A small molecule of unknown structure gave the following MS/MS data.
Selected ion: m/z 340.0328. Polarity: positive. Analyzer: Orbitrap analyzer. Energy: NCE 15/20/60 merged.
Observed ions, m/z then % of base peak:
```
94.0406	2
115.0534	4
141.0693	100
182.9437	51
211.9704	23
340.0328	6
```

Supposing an [M+H]+ ion, M works out to 340.0328 - 1.0073 = 339.0255 Da.
The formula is C18H14BrNO (-1.0 ppm, RDBE 12).
Main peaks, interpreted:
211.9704 C8H7BrNO+, loss of C10H8
182.9437 C7H4BrO+, loss of C11H11N
141.0693 C11H9+, loss of C7H6BrNO
Fragments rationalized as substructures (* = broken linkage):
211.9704 *CNC(=O)c1ccccc1Br
182.9437 *C(=O)c1ccccc1Br
141.0693 *Cc1cccc2ccccc12
With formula C18H14BrNO, the structure that explains the spectrum is O=C(NCc1cccc2ccccc12)c1ccccc1Br.
